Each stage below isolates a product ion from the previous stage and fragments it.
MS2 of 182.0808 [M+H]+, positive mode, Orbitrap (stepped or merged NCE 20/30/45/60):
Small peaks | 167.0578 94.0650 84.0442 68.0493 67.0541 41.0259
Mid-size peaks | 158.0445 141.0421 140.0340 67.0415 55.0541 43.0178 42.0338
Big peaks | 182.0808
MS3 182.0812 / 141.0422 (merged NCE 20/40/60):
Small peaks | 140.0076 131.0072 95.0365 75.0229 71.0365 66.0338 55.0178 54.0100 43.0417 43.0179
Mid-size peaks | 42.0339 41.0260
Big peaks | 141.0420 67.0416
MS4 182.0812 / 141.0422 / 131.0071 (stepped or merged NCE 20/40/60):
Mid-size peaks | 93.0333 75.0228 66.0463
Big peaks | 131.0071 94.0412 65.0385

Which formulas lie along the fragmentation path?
C9H12NO3+, minus C3H5 gives C6H7NO3+
Q: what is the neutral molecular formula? C9H11NO3
Proposed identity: 2-(cyclopropylmethyl)-4-methyl-1,3-oxazole-5-carboxylic acid
Candidate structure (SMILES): Cc1nc(CC2CC2)oc1C(=O)O
